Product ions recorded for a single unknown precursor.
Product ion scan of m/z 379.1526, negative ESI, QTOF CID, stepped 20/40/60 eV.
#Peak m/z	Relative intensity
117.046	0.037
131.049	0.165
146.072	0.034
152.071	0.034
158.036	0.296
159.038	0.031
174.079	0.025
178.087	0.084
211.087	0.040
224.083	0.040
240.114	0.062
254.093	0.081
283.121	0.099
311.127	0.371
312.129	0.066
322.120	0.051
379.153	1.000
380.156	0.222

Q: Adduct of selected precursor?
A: [M-H]-
Q: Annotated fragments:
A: 311.127 C15H15N6O2-, 211.087 C13H11N2O-, 178.087 C10H12NO2-, 152.071 C8H10NO2-, 131.049 C9H7O-, 117.046 C7H5N2-
Q: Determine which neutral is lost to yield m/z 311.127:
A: C4H4O
Q: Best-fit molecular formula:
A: C19H20N6O3
Q: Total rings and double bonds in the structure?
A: 13
Q: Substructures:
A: amide, benzene ring, piperidine, furan
Q: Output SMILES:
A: c1ccoc1C(=O)N1CCCCC1C(=O)Nc1cccc(-c2nnnn2C)c1
Q: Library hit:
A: 1-(furan-2-carbonyl)-N-[3-(1-methyl-1H-1,2,3,4-tetrazol-5-yl)phenyl]piperidine-2-carboxamide
